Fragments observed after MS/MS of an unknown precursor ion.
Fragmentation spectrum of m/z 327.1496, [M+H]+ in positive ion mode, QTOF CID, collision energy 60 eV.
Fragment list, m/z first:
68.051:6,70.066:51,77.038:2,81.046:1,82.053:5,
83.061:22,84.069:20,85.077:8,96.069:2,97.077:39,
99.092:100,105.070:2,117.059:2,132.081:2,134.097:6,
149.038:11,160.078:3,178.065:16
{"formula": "C14H22N4O3S", "smiles": "S(N)(=O)(=O)N1CCN(CC(=O)Nc2cc(C)cc(C)c2)CC1", "name": "N-(3,5-dimethylphenyl)-2-(4-sulfamoylpiperazin-1-yl)acetamide"}
